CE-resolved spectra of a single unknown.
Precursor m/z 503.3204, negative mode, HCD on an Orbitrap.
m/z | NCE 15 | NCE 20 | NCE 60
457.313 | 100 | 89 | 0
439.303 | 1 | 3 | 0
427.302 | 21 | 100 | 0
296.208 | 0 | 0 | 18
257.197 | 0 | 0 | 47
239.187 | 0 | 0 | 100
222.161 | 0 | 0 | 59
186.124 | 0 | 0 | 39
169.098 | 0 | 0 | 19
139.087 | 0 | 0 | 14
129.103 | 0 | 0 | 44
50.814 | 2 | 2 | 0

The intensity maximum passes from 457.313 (C21H41N6O5-) at low energy to 239.187 (C12H23N4O-) at high energy.
1. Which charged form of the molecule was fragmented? [M+HCOO]-
2. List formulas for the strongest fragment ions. 457.313 C21H41N6O5-; 427.302 C20H39N6O4-; 257.197 C12H25N4O2-; 239.187 C12H23N4O-; 222.161 C12H20N3O-; 186.124 C8H16N3O2-; 169.098 C8H13N2O2-; 139.087 C7H11N2O-
3. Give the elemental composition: C21H42N6O5
4. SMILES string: CC(C)CC(N)C(=O)NC(CO)C(=O)NC(CCCCN)C(=O)NC(CC(C)C)C(N)=O
